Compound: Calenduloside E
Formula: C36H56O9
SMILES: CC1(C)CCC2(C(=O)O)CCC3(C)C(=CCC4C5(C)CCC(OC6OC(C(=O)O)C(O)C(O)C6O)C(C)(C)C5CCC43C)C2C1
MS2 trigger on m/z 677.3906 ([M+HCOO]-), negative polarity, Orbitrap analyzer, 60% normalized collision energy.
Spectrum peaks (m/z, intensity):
57.0342 | 23; 59.0134 | 9; 71.0135 | 11; 72.9926 | 9; 75.0084 | 92; 85.0291 | 100; 95.0134 | 13; 99.0085 | 7; 113.0242 | 40; 455.3505 | 11
